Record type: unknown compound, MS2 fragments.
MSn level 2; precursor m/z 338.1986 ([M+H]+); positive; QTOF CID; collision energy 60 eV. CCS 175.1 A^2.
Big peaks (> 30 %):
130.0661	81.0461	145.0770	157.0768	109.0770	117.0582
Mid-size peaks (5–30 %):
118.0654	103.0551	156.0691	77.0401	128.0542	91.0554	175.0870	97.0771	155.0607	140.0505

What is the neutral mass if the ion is [M+H]+? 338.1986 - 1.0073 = 337.1913 Da.
Within 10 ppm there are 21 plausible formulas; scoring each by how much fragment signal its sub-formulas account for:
C16H24FN5O2 -0.2 ppm, 95%
C17H28N3O2P -1.8 ppm, 95%
C18H28ClN3O -2.3 ppm, 81%
C19H23N5O +3.2 ppm, 95%
C16H27N5OS -6.8 ppm, 95%
Coverage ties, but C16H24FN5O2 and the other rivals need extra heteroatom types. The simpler C19H23N5O is right (+3.2 ppm; RDBE 11).
Interpreting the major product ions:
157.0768 C10H9N2+, loss of C9H15N3O
156.0691 C10H8N2+, loss of C9H16N3O
145.0770 C9H9N2+, loss of C10H15N3O
109.0770 C6H9N2+, loss of C13H15N3O
81.0461 C4H5N2+, loss of C15H19N3O
Which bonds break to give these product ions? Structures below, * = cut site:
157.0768 *C(*)c1ccnn1-c1ccccc1
156.0691 *C(*)c1ccnn1-c1ccccc1
145.0770 *c1ccnn1-c1ccccc1
109.0770 *Cc1ccnn1CC
Output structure CCn1nccc1CNC1CCOC1c1ccnn1-c1ccccc1, formula C19H23N5O.
